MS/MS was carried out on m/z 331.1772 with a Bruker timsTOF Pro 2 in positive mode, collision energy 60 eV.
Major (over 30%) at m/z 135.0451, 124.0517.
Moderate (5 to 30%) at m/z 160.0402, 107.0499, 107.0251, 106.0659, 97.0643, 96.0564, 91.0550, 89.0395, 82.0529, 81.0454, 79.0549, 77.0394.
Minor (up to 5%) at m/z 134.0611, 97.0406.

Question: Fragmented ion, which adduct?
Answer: [M+H]+
Question: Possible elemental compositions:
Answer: C14H23FN4O4 (-1.2 ppm), C17H22N4O3 (+2.2 ppm), C11H24F2N4O5 (-4.7 ppm), C14H28F2O4S (+6.9 ppm); 39 CHNOPSFCl formulas within 10 ppm
Question: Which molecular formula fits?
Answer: C17H22N4O3
Question: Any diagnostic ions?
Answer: 91.0550 = benzyl/tropylium; 77.0394 = phenyl
Question: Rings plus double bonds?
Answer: 9
Question: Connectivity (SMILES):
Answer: Cc1c(NC(=O)NCc2cccc(C(=O)O)c2)cnn1CC(C)C
